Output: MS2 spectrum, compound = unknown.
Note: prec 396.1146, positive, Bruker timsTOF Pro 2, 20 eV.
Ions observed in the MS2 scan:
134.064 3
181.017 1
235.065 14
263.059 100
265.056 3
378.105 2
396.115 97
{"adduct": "[M+H]+", "formula": "C18H22ClN3O3S", "groups": "amide, benzene ring, piperidine, aryl chloride", "name": "4-[1-(5-chloro-1,2-benzoxazol-3-yl)piperidine-4-carbonyl]-2-methyl-1lambda4-thiomorpholin-1-one", "smiles": "o1nc(N2CCC(C(=O)N3CCS(=O)C(C)C3)CC2)c2cc(Cl)ccc12"}
